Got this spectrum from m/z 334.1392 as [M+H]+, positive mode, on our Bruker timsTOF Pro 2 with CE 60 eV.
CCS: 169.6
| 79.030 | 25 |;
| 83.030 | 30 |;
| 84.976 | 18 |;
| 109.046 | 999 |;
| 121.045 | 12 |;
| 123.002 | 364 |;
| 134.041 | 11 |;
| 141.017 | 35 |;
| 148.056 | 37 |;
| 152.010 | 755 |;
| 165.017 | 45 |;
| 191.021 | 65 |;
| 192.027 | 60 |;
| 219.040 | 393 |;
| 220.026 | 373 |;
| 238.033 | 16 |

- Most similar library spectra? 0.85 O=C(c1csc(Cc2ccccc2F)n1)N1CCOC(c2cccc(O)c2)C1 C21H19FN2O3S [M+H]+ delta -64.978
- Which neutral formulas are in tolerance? C11H20ClN7O3 (+0.9 ppm), C11H19F4N3O4 (+2.3 ppm), C17H20FN3OS (+2.4 ppm), C20H19N3S (+5.9 ppm); 53 CHNOPSFCl formulas within 10 ppm
- What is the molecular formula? C17H20FN3OS
- Fragment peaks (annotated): 220.026 C11H7FNOS+; 219.040 C11H8FN2S+; 192.027 C10H7FNS+; 191.021 C10H6FNS+; 109.046 C7H6F+
- Telltale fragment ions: 109.046 = fluorobenzyl
- Name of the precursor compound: 1-{2-[(3-fluorophenyl)methyl]-1,3-thiazole-4-carbonyl}-3,3-dimethylpiperazine
- Structure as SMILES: CC1(C)CN(C(=O)c2csc(Cc3cccc(F)c3)n2)CCN1
